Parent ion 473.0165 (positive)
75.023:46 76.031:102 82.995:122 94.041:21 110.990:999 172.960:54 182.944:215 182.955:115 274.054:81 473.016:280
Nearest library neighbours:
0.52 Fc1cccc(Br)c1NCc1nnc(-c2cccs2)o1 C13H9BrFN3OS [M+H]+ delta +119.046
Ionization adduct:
[M+H]+
What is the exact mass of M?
472.0092
Write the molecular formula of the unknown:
C21H17BrN2O4S
Give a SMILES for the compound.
CCOc1cc(C=NNC(=O)c2ccc(Br)cc2)ccc1OC(=O)c1cccs1
Which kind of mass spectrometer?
Orbitrap ID-X, MSn scans merged into one pseudo-MS2
Collision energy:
merged NCE 20/30/40/60
